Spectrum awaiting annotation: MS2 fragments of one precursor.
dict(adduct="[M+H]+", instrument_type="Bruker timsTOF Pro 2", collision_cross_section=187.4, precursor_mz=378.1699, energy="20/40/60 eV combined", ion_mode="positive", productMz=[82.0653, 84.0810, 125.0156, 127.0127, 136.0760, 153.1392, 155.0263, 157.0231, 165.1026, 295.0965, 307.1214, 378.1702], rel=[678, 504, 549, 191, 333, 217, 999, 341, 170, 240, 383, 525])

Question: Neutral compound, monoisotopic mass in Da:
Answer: 377.1619
Question: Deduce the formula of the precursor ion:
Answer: C18H25ClN5O2+
Question: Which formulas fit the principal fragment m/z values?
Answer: 155.0263 C8H8ClO+, 136.0760 C8H10NO+, 125.0156 C7H6Cl+, 84.0810 C5H10N+, 82.0653 C5H8N+
Question: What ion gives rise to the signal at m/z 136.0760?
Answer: C8H10NO+
Question: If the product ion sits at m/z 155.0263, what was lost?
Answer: C10H17N5O
Question: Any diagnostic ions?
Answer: 125.0156 = chlorobenzyl, 84.0810 = tetrahydropyridinium (piperidine type)
Question: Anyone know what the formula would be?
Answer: C18H24ClN5O2
Question: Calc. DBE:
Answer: 9
Question: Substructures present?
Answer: amide, methoxy, secondary amine, benzene ring, piperidine, aryl chloride
Question: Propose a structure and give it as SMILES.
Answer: COc1ccc(Cl)cc1CN(C)C(=O)c1nnn(C2CCNCC2)c1C
